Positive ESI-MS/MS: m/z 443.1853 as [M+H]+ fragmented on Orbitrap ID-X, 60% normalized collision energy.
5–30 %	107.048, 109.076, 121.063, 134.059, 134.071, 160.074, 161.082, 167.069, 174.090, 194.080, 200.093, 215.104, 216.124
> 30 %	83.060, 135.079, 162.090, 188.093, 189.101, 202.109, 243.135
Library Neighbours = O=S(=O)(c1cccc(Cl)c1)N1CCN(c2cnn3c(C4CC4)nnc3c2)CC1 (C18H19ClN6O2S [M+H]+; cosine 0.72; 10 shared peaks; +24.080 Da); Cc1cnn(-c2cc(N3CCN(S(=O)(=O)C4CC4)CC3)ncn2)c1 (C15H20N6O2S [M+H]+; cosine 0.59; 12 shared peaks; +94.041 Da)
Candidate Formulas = C16H27ClN10OS (+0.4 ppm), C14H29F3N2O10 (+1.3 ppm), C21H26N6O3S (-1.6 ppm), C20H30F4O4S (-4.7 ppm); 99 CHNOPSFCl formulas within 5 ppm
Formula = C21H26N6O3S
Precursor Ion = C21H27N6O3S+
Fragments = 243.135 C12H15N6+; 202.109 C10H12N5+; 189.101 C9H11N5+; 188.093 C9H10N5+; 162.090 C8H10N4+; 160.074 C8H8N4+; 135.079 C7H9N3+; 83.060 C4H7N2+
Smiles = COc1cc(S(=O)(=O)N2CCN(c3cc(-n4ccnc4C)ncn3)CC2)c(C)cc1C
